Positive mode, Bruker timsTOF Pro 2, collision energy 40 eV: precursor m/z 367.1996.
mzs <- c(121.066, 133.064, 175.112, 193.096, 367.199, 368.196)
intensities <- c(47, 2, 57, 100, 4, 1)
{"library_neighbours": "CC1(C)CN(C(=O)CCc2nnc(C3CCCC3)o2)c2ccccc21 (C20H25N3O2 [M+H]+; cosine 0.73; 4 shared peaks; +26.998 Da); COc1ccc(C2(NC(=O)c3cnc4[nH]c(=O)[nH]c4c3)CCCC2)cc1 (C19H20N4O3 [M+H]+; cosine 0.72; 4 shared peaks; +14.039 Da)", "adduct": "[M+Na]+", "candidate_formulas": "C20H28N2O3 (+1.1 ppm), C15H31F3N2OS (-1.6 ppm), C17H32ClF3O (+2.9 ppm), C16H32F3O2P (+3.4 ppm), C20H28F4 (-6.8 ppm); 26 CHNOPSFCl formulas within 10 ppm", "formula": "C20H28N2O3", "groups": "amide; methoxy; benzene ring", "smiles": "COc1ccc(C2(NC(=O)CCNC(=O)C3CC3C)CCCC2)cc1", "name": "N-[1-(4-methoxyphenyl)cyclopentyl]-3-[(2-methylcyclopropyl)formamido]propanamide"}
